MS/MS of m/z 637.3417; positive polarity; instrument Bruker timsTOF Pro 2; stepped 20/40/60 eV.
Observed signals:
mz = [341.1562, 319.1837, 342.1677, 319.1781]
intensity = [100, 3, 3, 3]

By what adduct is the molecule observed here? [2M+H]+
Monoisotopic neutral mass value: 318.1667
Give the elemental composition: C14H21F3N4O
